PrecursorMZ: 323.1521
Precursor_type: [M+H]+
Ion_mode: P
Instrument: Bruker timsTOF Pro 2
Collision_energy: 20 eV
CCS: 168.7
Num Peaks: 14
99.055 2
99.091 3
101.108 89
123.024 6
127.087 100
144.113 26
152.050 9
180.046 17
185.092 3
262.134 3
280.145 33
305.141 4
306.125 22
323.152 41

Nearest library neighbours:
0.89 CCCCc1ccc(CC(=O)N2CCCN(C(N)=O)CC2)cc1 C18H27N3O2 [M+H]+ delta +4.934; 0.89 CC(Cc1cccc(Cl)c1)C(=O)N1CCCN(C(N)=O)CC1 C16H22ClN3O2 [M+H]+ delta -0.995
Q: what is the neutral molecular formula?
C15H19FN4O3
What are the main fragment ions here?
306.125 C15H17FN3O3+; 280.145 C14H19FN3O2+; 144.113 C6H14N3O+; 127.087 C6H11N2O+; 101.108 C5H13N2+
Candidate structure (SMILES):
NC(=O)N1CCCN(C(=O)CNC(=O)c2cccc(F)c2)CC1
